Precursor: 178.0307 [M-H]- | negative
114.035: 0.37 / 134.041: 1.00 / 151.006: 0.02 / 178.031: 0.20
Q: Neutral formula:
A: C9H6FNO2
Q: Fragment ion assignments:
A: 134.041 C8H5FN-; 114.035 C8H4N-
Q: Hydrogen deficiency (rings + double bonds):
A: 7
Q: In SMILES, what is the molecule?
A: c1(F)cccc2[nH]c(C(=O)O)cc12
Q: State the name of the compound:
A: 4-Fluoro-1H-indole-2-carboxylic acid
Q: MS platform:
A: Orbitrap ID-X
Q: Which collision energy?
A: stepped or merged NCE 15/20/60
